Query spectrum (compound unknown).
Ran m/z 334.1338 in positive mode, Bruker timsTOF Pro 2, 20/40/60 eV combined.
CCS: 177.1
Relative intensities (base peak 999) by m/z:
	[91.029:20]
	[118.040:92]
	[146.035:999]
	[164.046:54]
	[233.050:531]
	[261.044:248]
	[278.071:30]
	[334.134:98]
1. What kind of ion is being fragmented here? [M+H]+
2. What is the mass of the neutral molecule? 333.1259
3. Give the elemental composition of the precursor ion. C15H20N5O2S+
4. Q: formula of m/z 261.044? C11H9N4O2S+
5. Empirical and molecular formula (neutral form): C15H19N5O2S
6. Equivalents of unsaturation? 9
7. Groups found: amide, thioether, imidazole, pyrimidine
8. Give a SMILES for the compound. CC(C)(C)NC(=O)C1CSCN1C(=O)c1cn2cccnc2n1
9. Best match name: N-tert-butyl-3-{imidazo[1,2-a]pyrimidine-2-carbonyl}-1,3-thiazolidine-4-carboxamide
